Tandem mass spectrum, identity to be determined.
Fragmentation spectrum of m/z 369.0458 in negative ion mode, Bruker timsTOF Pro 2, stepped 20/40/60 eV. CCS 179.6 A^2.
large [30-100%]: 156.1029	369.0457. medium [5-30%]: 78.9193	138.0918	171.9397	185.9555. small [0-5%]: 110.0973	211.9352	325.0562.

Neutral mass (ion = [M-H]-): 369.0458 + 1.0073 = 370.0531 Da.
Allowing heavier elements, C15H19BrN2O4 fits at +0.7 ppm (RDBE 7).
Key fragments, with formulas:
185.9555 C6H5BrNO-, loss of C9H13NO3
171.9397 C5H3BrNO-, loss of C10H15NO3
156.1029 C8H14NO2-, loss of C7H4BrNO2
138.0918 C8H12NO-, loss of C7H6BrNO3
110.0973 C7H12N-, loss of C8H6BrNO4
78.9193 Br-, loss of C15H18N2O4; bromide
Substructures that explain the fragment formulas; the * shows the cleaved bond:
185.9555 *Cn1cc(Br)ccc1=O
171.9397 *n1cc(Br)ccc1=O
156.1029 *N1CCCCC1CCC(=O)O
110.0973 *CCC1CCCCN1*
Identified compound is 3-{1-[2-(5-bromo-2-oxo-1,2-dihydropyridin-1-yl)acetyl]piperidin-2-yl}propanoic acid; C15H19BrN2O4; C1CCCC(CCC(=O)O)N1C(=O)Cn1cc(Br)ccc1=O
